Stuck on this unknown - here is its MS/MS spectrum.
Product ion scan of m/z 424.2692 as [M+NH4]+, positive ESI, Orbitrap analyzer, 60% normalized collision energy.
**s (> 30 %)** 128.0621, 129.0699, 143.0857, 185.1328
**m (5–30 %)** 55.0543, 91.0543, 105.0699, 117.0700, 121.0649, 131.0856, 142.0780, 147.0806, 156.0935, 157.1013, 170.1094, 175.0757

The [M+NH4]+ assignment implies a neutral mass of 424.2692 - 18.0338 = 406.2354 Da.
5 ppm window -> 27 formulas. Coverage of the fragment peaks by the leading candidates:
C23H34O6 -0.4 ppm, 100%
C24H35FO2S +2.9 ppm, 100%
C24H30N4O2 -3.7 ppm, 100%
Tie-break: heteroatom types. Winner C23H34O6 (-0.4 ppm, RDBE 7); runner-up C24H30N4O2 needs more element kinds.
The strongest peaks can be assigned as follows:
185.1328 C14H17+, loss of C9H21NO6
175.0757 C11H11O2+, loss of C12H27NO4
157.1013 C12H13+, loss of C11H25NO6
143.0857 C11H11+, loss of C12H27NO6
129.0699 C10H9+, loss of C13H29NO6
128.0621 C10H8+, loss of C13H30NO6
105.0699 C8H9+, loss of C15H29NO6
Structure: O1C(=O)C(=C)C2C1CC(C)=C(C(C)CCCOC(C)=O)C2OC(=O)CC(C)CC (C23H34O6).
Predicted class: Terpene lactones
